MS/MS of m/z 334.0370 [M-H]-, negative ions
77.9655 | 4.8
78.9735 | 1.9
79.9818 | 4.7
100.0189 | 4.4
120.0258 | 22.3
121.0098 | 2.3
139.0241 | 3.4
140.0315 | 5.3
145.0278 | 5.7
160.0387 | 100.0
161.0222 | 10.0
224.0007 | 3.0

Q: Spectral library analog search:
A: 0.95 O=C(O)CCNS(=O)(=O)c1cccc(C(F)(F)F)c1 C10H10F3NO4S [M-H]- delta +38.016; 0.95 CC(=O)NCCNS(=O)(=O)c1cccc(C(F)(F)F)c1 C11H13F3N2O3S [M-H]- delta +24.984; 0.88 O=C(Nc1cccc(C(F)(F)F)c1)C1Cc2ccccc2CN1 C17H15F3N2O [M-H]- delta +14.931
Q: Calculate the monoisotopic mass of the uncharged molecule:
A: 335.0439
Q: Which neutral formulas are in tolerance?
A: C13H12F3NO4S (+1.1 ppm), C15H14Cl2F3N (-3.8 ppm), C10H12Cl2FN7O (-6.5 ppm); 91 CHNOPSFCl formulas within 10 ppm
Q: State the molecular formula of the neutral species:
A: C13H12F3NO4S
Q: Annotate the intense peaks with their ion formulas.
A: 145.0278 C7H4F3-; 79.9818 H2NO2S-; 77.9655 NO2S-
Q: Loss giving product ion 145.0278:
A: C6H7NO4S
Q: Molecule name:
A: 4-[3-(trifluoromethyl)benzenesulfonamido]cyclopent-2-ene-1-carboxylic acid
Q: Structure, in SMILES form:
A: O=C(O)C1C=CC(NS(=O)(=O)c2cccc(C(F)(F)F)c2)C1
Q: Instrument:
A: Bruker timsTOF Pro 2
Q: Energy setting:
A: 60 eV
Q: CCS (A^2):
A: 168.4
